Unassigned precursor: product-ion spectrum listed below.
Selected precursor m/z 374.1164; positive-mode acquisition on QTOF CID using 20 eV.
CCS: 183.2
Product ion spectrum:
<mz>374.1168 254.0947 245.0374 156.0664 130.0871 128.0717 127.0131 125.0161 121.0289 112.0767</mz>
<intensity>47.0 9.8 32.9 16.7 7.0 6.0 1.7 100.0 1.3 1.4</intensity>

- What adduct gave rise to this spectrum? [M+H]+
- Which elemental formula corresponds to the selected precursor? C20H21ClNO4+
- For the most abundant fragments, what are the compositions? 245.0374 C14H10ClO2+; 156.0664 C7H10NO3+; 125.0161 C7H6Cl+
- Diagnostic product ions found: 125.0161 = chlorobenzyl
- What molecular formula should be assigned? C20H20ClNO4
- Inferred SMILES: O=C(O)C1CCN(C(=O)c2ccccc2OCc2ccccc2Cl)CC1
